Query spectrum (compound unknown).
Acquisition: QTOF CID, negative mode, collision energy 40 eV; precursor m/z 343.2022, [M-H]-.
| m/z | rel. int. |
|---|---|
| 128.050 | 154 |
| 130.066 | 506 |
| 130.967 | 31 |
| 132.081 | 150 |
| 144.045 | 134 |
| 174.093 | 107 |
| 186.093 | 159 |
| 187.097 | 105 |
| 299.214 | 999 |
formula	C20H28N2O3
smiles	CN(CCC(=O)N1Cc2ccccc2C(C(=O)O)C1)C1CCCCC1
